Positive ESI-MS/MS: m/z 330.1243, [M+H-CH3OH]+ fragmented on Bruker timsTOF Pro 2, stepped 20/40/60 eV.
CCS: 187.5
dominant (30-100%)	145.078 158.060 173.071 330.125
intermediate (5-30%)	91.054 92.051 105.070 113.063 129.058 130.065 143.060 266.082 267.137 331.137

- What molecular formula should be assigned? C21H19N3O3
- MS2 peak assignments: 173.071 C10H9N2O+, 158.060 C10H8NO+, 145.078 C9H9N2+, 130.065 C9H8N+, 91.054 C7H7+
- Count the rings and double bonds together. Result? 14
- Resolved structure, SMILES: COCCN(C(=O)c1cc(-c2ccc(C)cc2)no1)c1ccc(C#N)cc1
